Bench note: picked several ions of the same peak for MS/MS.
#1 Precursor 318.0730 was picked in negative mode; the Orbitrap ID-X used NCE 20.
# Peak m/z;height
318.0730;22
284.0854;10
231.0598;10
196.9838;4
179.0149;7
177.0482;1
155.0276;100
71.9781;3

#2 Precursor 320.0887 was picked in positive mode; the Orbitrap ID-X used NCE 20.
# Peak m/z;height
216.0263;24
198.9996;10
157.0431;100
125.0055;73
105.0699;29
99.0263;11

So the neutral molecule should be 319.0803 from 318.0730 as [M-H]-; 319.0814 from 320.0887 as [M+H]+.
{"formula": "C15H17N3OS2", "fragments": "from the [M+H]+ precursor, 216.0263 C7H10N3OS2+, 157.0431 C6H9N2OS+, 125.0055 C6H5OS+, 105.0699 C8H9+, 99.0263 C5H7S+", "smiles": "Cc1cc(C(=O)NNC(=S)NC(C)c2ccccc2)cs1"}
